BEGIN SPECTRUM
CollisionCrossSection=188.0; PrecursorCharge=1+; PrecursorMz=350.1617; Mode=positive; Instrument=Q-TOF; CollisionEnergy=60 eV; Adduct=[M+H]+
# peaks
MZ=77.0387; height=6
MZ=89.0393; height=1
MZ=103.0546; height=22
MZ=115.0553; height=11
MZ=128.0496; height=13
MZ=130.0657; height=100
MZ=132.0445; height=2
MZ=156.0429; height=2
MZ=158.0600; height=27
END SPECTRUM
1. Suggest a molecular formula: C19H19N5O2
2. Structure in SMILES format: O=C(c1cnccn1)N1CCN(Cc2cc3ccccc3[nH]c2=O)CC1
